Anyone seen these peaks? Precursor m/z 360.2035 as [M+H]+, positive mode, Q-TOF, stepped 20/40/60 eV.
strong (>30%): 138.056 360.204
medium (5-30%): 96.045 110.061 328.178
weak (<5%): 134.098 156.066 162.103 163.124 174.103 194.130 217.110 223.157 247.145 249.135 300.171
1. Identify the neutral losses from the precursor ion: CH4O (methanol) to 328.178
2. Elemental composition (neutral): C18H25N5O3
3. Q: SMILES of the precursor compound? CCc1nc(C(=O)N2CC(c3nc(COC)n[nH]3)C(C3CC3)C2)c(C)o1
